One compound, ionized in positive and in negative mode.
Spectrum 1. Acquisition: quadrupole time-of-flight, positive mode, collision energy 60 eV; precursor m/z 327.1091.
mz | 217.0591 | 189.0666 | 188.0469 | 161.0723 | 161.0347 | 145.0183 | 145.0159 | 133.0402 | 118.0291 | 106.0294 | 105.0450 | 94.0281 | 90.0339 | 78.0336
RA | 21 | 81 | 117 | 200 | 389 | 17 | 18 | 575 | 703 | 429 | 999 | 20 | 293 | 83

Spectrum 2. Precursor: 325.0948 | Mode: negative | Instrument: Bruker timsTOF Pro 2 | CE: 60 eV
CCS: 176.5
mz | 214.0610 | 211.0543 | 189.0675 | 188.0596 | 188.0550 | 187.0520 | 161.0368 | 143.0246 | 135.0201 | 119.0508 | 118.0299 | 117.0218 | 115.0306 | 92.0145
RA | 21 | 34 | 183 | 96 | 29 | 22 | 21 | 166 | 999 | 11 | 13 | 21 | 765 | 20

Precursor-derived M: 326.1018 from 327.1091 as [M+H]+, 326.1021 from 325.0948 as [M-H]-.
Predicted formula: C16H14N4O4. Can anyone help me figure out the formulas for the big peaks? from the [M+H]+ precursor, 161.0723 C9H9N2O+; 161.0347 C8H5N2O2+; 133.0402 C7H5N2O+; 106.0294 C6H4NO+; 105.0450 C6H5N2+. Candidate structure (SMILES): CCn1c(=O)[nH]c2cc(C(=O)Nc3cccnc3O)ccc2c1=O.
